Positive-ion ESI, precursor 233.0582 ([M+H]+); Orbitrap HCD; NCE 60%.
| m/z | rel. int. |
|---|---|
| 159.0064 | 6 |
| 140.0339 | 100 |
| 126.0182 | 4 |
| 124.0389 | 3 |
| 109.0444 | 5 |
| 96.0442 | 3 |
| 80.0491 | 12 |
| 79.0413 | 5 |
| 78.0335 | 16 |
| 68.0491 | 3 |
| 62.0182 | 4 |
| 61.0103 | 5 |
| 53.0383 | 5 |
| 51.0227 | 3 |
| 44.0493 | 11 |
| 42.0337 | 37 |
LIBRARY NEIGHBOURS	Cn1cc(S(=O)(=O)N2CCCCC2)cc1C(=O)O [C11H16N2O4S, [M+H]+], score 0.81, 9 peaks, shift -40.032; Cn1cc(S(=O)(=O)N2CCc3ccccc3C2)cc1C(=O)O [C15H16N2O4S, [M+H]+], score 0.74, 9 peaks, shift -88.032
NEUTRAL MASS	232.0518
CANDIDATE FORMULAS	C7H14ClFO5 (-2.0 ppm), C8H12N2O4S (-3.7 ppm), C14H7F3 (+4.0 ppm); 15 CHNOPSFCl formulas within 5 ppm
FORMULA	C8H12N2O4S
FRAGMENTS	124.0389 C6H6NO2+, 80.0491 C5H6N+, 79.0413 C5H5N+, 78.0335 C5H4N+, 44.0493 C2H6N+, 42.0337 C2H4N+
SMILES	CN(C)S(=O)(=O)c1cc(C(=O)O)n(C)c1
